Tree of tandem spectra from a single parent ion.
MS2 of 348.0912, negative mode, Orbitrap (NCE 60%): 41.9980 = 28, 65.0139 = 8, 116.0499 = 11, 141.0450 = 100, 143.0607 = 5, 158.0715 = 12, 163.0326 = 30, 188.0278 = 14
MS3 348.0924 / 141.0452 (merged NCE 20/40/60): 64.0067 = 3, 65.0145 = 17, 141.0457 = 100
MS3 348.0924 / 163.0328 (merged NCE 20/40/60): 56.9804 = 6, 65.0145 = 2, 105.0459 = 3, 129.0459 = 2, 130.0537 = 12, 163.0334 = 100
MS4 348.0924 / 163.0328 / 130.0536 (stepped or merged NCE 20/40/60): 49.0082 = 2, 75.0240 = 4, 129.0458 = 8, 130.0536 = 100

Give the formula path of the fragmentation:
C18H14N5OS-, minus C9H9N3OS gives C9H5N2-
C18H14N5OS-, minus C10H7N3O gives C8H7N2S-, minus HS gives C8H6N2-
Note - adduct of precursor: [M-H]-
So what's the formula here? C18H15N5OS
Elucidated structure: Cc1ccc(-c2cc(C(=O)NN=Cc3c[nH]c4ccccc34)n[nH]2)s1
Name: N'-(1H-indol-3-ylmethylene)-3-(5-methyl-2-thienyl)-1H-pyrazole-5-carbohydrazide
